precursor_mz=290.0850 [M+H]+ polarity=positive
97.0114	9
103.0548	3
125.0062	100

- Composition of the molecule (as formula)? C15H15NO3S
- Ring/double-bond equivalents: 9
- Structural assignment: Cc1cscc1C(=O)NCC(C(=O)O)c1ccccc1
- Instrument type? Bruker timsTOF Pro 2
- CE: 40 eV
- Collision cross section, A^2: 161.9
